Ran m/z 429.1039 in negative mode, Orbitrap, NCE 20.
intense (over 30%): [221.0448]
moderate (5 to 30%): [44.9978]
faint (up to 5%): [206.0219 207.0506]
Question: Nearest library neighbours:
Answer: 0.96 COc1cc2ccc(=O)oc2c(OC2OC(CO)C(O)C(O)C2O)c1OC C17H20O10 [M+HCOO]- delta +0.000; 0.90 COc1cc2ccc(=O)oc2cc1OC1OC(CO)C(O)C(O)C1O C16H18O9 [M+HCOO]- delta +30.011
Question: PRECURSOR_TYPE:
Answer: [M+HCOO]-
Question: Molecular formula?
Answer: C17H20O10
Question: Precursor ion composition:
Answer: C18H21O12-
Question: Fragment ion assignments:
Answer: 221.0448 C11H9O5-, 44.9978 CHO2-
Question: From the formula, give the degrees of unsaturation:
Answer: 8
Question: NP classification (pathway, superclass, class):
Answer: Shikimates and Phenylpropanoids > Coumarins
Question: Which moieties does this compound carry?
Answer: alcohol, methoxy, glycoside, benzene ring
Question: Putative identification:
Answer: Calycanthoside
Question: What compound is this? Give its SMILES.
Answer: c1(OC2OC(CO)C(O)C(O)C2O)c(OC)cc2ccc(=O)oc2c1OC
Question: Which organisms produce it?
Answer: Eleutherococcus senticosus, Salsola laricifolia and others
